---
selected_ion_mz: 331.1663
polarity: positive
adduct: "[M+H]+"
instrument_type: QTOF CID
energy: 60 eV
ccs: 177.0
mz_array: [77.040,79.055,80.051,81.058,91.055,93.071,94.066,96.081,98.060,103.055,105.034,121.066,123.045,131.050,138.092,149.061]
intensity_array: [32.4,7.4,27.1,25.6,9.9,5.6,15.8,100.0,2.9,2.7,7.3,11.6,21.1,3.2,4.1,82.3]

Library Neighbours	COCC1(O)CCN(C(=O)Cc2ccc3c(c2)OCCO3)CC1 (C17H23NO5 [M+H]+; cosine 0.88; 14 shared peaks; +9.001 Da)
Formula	C18H22N2O4
Fragments	149.061 C9H9O2+, 96.081 C6H10N+, 81.058 C5H7N+, 80.051 C5H6N+, 77.040 C6H5+
Diagnostic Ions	91.055 = benzyl/tropylium, 77.040 = phenyl
Smiles	Cc1noc(C)c1C(C)(C)NC(=O)Cc1ccc2c(c1)OCCO2
